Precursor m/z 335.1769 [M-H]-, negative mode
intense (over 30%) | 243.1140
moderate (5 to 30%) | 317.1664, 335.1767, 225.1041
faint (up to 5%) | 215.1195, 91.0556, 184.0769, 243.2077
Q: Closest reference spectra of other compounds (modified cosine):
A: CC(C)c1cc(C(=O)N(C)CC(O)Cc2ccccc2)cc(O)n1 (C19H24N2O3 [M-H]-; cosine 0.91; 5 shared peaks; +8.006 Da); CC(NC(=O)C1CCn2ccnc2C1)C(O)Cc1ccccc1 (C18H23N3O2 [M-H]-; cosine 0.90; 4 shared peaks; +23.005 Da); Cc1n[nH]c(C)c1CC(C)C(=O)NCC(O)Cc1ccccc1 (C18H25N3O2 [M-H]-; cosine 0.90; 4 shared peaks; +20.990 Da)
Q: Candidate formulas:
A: C21H24N2O2 (+1.2 ppm), C16H30FO4P (-7.1 ppm), C17H20N8 (+9.2 ppm); 32 CHNOPSFCl formulas within 10 ppm
Q: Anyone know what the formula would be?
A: C21H24N2O2
Q: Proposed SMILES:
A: O=C(CCCc1c[nH]c2ccccc12)NCC(O)Cc1ccccc1
Q: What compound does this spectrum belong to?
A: N-(2-hydroxy-3-phenylpropyl)-4-(1H-indol-3-yl)butanamide
Q: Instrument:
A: Bruker timsTOF Pro 2
Q: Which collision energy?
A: 20 eV
Q: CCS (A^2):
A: 180.1
